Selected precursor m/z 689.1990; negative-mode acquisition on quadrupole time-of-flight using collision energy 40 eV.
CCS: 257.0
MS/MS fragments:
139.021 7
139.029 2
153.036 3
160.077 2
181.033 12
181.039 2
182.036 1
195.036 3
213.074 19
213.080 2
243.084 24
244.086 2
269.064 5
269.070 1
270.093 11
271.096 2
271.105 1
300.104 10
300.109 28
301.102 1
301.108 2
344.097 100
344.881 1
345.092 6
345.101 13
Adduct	[2M-H]-
Formula	C18H19NO4S
Fragments	344.097 C18H18NO4S-, 269.064 C16H13O2S-, 181.033 C9H9O2S-, 139.021 C7H7OS-
Groups	carboxylic acid, amide, benzene ring, thiophene
Smiles	Cc1ccc(CN(CC(=O)O)C(=O)c2cc3c(s2)CCOC3)cc1
